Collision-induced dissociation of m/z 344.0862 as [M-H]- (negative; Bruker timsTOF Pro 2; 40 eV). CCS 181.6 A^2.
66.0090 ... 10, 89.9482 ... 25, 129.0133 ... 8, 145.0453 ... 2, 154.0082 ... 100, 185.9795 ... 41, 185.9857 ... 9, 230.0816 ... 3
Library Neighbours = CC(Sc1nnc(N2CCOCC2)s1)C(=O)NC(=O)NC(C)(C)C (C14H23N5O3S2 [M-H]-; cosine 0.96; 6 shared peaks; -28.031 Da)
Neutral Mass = 345.0929
Candidate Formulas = C12H19N5O3S2 (+1.6 ppm), C17H13F6N (-5.0 ppm), C12H16FN5O4S (+8.0 ppm); 84 CHNOPSFCl formulas within 10 ppm
Formula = C12H19N5O3S2
Smiles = CCNC(=O)NC(=O)C(C)Sc1nnc(N2CCOCC2)s1
